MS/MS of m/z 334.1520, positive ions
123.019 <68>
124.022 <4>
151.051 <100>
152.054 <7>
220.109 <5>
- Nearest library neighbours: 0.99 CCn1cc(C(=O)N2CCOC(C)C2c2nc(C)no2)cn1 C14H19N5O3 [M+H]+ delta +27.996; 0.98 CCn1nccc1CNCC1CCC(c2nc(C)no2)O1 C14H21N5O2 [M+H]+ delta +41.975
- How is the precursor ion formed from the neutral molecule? [M+H]+
- What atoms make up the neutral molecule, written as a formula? C15H19N5O4
- Molecular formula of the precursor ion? C15H20N5O4+
- Candidate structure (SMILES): Cn1cc(OC2COCC2NC(=O)c2cnn3c2OCCC3)cn1
- Annotated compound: N-[(3S,4S)-4-[(1-methyl-1H-pyrazol-4-yl)oxy]oxolan-3-yl]-5H,6H,7H-pyrazolo[3,2-b][1,3]oxazine-3-carboxamide
- Which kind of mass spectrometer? Bruker timsTOF Pro 2
- Energy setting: 40 eV
